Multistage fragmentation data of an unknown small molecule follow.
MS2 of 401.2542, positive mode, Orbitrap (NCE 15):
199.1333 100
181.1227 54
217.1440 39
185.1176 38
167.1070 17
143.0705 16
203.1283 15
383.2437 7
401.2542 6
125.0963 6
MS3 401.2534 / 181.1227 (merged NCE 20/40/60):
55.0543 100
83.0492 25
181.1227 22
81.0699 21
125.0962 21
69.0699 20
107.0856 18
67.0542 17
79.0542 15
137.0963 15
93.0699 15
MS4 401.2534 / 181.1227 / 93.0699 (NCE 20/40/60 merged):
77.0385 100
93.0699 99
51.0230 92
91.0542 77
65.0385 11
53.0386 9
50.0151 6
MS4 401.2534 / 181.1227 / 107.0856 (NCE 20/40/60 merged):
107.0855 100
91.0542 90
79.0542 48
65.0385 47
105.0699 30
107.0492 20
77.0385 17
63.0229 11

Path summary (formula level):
C21H37O7+, minus C10H20O5 gives C11H17O2+, minus C4H8O2 gives C7H9+
C21H37O7+, minus C10H20O5 gives C11H17O2+, minus C3H6O2 gives C8H11+
adduct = [M+H]+
formula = C21H36O7
name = Bonactin
smiles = CCC(O)CC1CCC(C(C)C(=O)OC(C)CC2CCC(C(C)C(=O)O)O2)O1
